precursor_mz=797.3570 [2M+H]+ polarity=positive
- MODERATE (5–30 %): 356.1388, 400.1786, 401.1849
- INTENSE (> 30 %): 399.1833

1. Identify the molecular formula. C24H22N4O2
2. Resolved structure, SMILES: CN1CCc2nc(C=Cc3cccc(OCc4cccc(C#N)c4)c3)[nH]c(=O)c2C1
3. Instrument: Bruker timsTOF Pro 2
4. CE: 40 eV
5. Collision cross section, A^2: 279.1
